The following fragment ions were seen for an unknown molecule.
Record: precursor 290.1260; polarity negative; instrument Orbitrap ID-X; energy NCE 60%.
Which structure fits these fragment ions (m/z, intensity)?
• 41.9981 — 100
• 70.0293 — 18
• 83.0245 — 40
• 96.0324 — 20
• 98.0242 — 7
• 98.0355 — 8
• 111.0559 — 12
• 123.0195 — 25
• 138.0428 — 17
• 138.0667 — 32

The [M-H]- assignment implies a neutral mass of 290.1260 + 1.0073 = 291.1333 Da.
Of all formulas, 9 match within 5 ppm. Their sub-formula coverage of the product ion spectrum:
C13H17N5O3 +0.5 ppm, 100%
C13H25NO2S2 +2.1 ppm, 45%
C8H18ClN9O +3.4 ppm, 97%
C10H18FN5O4 -3.5 ppm, 100%
C8H17F4N5O2 +4.9 ppm, 48%
Result: C13H17N5O3 (+0.5 ppm, RDBE 8). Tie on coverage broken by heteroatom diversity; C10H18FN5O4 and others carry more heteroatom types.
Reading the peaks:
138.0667 C6H8N3O-, loss of C7H8N2O2
123.0195 C5H3N2O2-, loss of C8H13N3O
111.0559 C5H7N2O-, loss of C8H9N3O2
98.0355 C3H4N3O-, loss of C10H12N2O2
41.9981 CNO-, loss of C12H16N4O2; cyanate
It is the C13H17N5O3 compound drawn as Cc1noc(C)c1NC(=O)Cn1nc2n(c1=O)CCCC2.
